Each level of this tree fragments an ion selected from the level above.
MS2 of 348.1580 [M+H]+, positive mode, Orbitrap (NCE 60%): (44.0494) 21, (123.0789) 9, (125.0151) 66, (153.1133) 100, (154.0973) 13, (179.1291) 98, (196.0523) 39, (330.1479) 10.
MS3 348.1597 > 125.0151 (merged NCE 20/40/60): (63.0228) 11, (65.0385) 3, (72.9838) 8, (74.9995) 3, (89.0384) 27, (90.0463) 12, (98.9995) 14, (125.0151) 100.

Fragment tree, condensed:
C17H23ClN5O+ -(C10H17N5O)-> C7H6Cl+
- What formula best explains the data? C17H22ClN5O
- Annotated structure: Cc1cc(N(C)C)nc(NCCNC(=O)Cc2ccc(Cl)cc2)n1
